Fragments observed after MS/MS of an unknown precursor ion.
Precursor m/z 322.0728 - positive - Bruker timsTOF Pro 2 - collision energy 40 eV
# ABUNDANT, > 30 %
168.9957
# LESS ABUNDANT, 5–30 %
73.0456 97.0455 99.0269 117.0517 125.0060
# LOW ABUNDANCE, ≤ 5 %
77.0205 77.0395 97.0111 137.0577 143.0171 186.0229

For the [M+H]+ case the neutral comes to 322.0728 - 1.0073 = 321.0655 Da.
Q: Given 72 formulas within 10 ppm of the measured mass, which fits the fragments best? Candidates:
C12H13F2NO7 -1.5 ppm, 99%
C13H14F3NO3S +2.7 ppm, 100%
C9H13F2N7S2 +4.1 ppm, 100%
C9H14F3NO8 -5.1 ppm, 100%
C9H13F2N7S2 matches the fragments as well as C13H14F3NO3S; still, the formula is C13H14F3NO3S (+2.7 ppm, RDBE 6).
Interpretation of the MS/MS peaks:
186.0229 C7H8NO3S+, loss of C6H7F3
168.9957 C7H5O3S+, loss of C6H10F3N
125.0060 C6H5OS+, loss of C7H10F3NO2
117.0517 C6H7F2+, loss of C7H8FNO3S
97.0111 C5H5S+, loss of C8H10F3NO3
Observed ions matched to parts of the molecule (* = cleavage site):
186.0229 *NC(=O)c1cc(C)c(C(=O)O)s1
168.9957 *C(=O)c1cc(C)c(C(=O)O)s1
97.0111 *c1cc(C)c(*)s1
Output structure Cc1cc(C(=O)NC(CC(F)(F)F)C2CC2)sc1C(=O)O, formula C13H14F3NO3S.
